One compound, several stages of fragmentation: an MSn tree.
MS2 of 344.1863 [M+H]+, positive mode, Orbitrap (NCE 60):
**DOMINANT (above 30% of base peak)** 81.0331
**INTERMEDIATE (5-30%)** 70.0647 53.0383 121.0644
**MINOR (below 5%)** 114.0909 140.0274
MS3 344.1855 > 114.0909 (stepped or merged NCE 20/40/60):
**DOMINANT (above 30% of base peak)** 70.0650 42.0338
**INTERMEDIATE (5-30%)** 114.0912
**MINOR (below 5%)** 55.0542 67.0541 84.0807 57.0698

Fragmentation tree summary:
C20H26NO4+ -(C14H14O3)-> C6H12NO+
Question: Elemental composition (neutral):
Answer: C20H25NO4
Question: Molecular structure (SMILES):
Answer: COc1ccc(CCC(=O)N(Cc2ccco2)C2CCOCC2)cc1
